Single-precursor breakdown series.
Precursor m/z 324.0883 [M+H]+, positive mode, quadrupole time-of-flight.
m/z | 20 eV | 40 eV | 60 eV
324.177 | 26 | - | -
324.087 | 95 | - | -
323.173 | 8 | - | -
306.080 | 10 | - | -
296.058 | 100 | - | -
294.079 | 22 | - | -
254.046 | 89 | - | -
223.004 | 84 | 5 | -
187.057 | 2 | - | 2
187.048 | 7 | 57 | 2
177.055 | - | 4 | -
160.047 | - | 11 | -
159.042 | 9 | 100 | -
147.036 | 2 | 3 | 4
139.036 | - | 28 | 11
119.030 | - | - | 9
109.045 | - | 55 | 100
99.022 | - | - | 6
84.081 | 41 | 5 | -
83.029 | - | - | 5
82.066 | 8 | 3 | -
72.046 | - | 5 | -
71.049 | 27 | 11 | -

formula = C13H16F3NO3S
smiles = CN(C1CCOC1)S(=O)(=O)c1ccc(CC(F)(F)F)cc1
